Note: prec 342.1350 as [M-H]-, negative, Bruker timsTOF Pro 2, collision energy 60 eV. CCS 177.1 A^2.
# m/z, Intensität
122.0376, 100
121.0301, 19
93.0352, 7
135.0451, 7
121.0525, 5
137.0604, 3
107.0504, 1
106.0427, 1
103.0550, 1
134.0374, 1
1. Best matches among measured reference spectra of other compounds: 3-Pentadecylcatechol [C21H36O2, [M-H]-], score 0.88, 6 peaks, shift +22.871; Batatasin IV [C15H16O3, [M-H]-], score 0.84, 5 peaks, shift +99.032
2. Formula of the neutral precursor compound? C19H21NO5
3. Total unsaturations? 10
4. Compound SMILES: COc1cc(C)ccc1OCC(=O)NCCc1ccc(C(=O)O)cc1
5. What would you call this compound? 4-{2-[2-(2-methoxy-4-methylphenoxy)acetamido]ethyl}benzoic acid
